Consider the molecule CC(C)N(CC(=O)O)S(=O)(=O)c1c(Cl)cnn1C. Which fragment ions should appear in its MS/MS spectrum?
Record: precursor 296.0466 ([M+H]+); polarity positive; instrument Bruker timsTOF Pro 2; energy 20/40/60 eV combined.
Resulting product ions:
>30%: 207.9950 [C5H7ClN3O2S+] 254.0005 [C6H9ClN3O4S+] 117.0219 [C4H6ClN2+] 116.0141 296.0475 [C9H15ClN3O4S+] | 5-30%: 178.9685 [C4H4ClN2O2S+] 89.0035 115.0063 80.0379 [C4H4N2+] 81.0456 [C4H5N2+] 180.9836 [C4H6ClN2O2S+] 73.9801 131.0011 | <5%: 109.9911 [CH4NO3S+] 75.9957 87.9956
CCS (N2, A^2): 156.3
